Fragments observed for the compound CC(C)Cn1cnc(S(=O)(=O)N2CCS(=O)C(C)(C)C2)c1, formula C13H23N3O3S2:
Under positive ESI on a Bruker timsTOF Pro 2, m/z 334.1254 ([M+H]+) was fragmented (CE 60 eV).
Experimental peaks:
(77.0069,10) [C2H5OS+]
(82.0538,5) [C4H6N2+]
(84.0821,100) [C5H10N+]
(87.0023,9) [C2H3N2S+]
(114.9968,9) [C3H3N2OS+]
(130.9918,9) [C3H3N2O2S+]
(187.0543,13) [C7H11N2O2S+]
